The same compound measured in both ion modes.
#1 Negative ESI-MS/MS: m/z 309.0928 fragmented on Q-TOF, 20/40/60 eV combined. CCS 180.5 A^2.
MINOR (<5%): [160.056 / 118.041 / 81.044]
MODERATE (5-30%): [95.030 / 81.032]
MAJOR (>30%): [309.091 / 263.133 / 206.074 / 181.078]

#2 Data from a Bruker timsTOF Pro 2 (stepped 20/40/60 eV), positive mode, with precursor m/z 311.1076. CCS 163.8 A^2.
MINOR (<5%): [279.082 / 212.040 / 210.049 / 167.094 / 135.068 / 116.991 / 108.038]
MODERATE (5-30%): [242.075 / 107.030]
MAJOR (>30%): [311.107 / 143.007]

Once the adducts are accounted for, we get 310.1001 from 309.0928 as [M-H]-, 310.1003 from 311.1076 as [M+H]+.
- Which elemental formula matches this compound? C14H16ClFN4O
- Assigned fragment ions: from the [M-H]- precursor, 160.056 C10H7FN-, 118.041 C6H4N3-, 95.030 C6H4F-
- What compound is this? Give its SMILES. COC1CC(c2ncn[nH]2)N(Cc2ccc(F)cc2Cl)C1
